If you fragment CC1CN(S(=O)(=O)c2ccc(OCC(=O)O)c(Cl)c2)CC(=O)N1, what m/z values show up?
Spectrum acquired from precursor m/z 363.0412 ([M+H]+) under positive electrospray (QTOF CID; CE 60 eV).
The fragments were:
INTENSE (> 30 %): 111.000 114.995 142.990
MODERATE (5–30 %): 107.014 108.985 125.987 138.995 154.991
CCS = 170.0
